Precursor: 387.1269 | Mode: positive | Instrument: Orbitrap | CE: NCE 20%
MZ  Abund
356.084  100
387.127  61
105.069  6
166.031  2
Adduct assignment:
[M+H]+
Possible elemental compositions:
C22H18N4OS (-1.3 ppm), C19H16F2N4O3 (+1.5 ppm), C13H23F5O5S (+2.6 ppm); 74 CHNOPSFCl formulas within 5 ppm
Give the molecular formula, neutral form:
C22H18N4OS
Fragment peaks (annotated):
356.084 C21H14N3OS+
Compound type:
Thioethers / Aryl thioethers
Compound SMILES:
CNC(=O)c1ccccc1Sc1ccc2c(C=Cc3ccccn3)n[nH]c2c1
Compound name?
Axitinib
